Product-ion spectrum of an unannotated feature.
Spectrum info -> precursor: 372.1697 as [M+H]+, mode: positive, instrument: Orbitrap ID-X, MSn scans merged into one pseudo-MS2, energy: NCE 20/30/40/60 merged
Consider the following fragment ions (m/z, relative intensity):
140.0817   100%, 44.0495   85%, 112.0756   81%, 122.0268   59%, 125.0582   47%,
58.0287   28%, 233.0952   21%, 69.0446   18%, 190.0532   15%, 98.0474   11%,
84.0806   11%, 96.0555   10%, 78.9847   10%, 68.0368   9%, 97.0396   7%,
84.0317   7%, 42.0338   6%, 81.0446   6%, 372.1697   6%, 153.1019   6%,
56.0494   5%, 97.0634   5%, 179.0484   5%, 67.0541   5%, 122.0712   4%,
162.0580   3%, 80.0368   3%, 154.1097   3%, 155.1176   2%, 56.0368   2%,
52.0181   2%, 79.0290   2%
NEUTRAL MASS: 371.1627
DIAGNOSTIC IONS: 84.0806 = tetrahydropyridinium (piperidine type)
FORMULA: C15H25N5O4S
RDBE: 6
GROUPS: amide; sulfonamide; piperidine
SMILES: CN(C)c1nccnc1OC1CCCN(C(=O)CN(C)S(C)(=O)=O)C1
